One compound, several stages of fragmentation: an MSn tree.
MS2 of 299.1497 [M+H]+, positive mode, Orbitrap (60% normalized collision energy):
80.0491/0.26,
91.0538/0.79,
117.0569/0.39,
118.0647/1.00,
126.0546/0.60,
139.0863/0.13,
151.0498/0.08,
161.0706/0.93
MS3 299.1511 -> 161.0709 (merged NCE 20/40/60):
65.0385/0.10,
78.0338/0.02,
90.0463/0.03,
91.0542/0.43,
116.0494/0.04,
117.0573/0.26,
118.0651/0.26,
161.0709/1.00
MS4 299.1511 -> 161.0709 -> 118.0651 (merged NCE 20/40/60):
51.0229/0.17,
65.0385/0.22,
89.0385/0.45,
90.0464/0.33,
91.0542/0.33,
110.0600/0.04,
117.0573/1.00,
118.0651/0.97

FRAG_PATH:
C16H19N4O2+ -(C7H10N2O)-> C9H9N2O+ -(CHNO)-> C8H8N+
Q: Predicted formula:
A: C16H18N4O2
Q: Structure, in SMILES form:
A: CN(Cc1cccc(=O)[nH]1)C(=O)Nc1cccc(C2CC2)n1
